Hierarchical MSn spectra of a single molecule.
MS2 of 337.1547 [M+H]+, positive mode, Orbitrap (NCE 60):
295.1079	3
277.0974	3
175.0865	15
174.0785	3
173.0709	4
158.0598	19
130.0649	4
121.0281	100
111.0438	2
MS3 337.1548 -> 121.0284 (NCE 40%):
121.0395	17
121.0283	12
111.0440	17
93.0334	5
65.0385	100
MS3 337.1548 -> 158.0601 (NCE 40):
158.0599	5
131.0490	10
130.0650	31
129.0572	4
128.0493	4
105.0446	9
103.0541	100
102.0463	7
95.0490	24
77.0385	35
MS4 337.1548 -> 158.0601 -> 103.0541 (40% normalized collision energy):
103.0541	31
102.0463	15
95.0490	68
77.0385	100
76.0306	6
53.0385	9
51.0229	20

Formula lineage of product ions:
C20H21N2O3+ -(C13H16N2O)-> C7H5O2+
C20H21N2O3+ -(C10H13NO2)-> C10H8NO+ -(C2HNO)-> C8H7+
Question: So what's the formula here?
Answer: C20H20N2O3
Question: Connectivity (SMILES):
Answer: c1occc1-c1cncc(CNC(=O)c2ccc(OC(C)C)cc2)c1
